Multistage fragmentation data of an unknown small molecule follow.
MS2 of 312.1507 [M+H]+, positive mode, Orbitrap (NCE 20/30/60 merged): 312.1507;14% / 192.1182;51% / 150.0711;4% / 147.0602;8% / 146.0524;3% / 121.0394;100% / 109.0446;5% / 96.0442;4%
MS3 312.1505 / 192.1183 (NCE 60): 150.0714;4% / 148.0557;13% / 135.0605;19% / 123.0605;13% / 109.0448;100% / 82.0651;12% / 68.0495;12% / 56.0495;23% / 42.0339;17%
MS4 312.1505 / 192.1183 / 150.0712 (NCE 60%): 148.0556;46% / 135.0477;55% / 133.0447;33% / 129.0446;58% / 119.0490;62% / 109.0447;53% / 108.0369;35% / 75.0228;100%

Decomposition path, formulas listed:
C18H19FN3O+, minus C6H4N2O gives C12H15FN+, minus C3H6 gives C9H9FN+
formula	C18H18FN3O
smiles	c1cccc(C=C2CCN(C(=O)Nc3ccncc3)CC2)c1F
